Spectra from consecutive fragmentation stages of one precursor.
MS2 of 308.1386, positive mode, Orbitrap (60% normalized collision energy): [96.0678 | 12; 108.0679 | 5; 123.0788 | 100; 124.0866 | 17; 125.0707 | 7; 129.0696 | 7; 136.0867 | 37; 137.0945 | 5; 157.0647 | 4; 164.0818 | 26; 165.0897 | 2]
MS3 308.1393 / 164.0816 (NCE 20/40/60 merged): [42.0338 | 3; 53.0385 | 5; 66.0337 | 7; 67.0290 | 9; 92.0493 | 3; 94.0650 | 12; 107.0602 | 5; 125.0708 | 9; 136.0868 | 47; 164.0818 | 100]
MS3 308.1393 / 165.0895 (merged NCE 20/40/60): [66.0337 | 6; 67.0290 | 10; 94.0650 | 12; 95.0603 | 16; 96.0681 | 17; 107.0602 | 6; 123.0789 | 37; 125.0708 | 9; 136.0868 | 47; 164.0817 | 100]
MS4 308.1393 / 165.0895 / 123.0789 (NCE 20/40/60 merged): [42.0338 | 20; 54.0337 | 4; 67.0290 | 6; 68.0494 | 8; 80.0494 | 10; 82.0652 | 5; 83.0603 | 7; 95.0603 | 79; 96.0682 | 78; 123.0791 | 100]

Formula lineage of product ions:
C18H18N3O2+, minus C10H8O gives C8H10N3O+
C18H18N3O2+, minus C10H7O gives C8H11N3O+, minus C2H2O gives C6H9N3+
ADDUCT	[M+H]+
FORMULA	C18H17N3O2
SMILES	Cc1cc(C)nc(NC(=O)COc2ccc3ccccc3c2)n1
